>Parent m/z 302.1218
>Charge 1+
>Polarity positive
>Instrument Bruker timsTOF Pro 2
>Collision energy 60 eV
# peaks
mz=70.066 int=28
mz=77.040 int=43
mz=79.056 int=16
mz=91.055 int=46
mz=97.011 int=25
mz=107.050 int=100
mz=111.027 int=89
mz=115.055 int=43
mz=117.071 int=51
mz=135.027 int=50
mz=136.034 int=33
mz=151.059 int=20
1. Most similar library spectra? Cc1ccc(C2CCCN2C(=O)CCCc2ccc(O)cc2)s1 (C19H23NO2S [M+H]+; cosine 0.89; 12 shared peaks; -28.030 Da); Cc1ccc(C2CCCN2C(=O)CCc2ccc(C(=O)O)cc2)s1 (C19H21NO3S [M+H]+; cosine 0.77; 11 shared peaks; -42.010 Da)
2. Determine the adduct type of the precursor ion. [M+H]+
3. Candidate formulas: C9H21ClFN5OS (+1.9 ppm), C17H19NO2S (+2.9 ppm), C12H20ClN5S (+5.7 ppm), C9H18ClF2N5O2 (+9.3 ppm), C14H15N5O3 (-9.8 ppm); 35 CHNOPSFCl formulas within 10 ppm
4. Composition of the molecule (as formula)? C17H19NO2S
5. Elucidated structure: c1cc(O)cc(CC(=O)N2CCCC2c2ccc(C)s2)c1
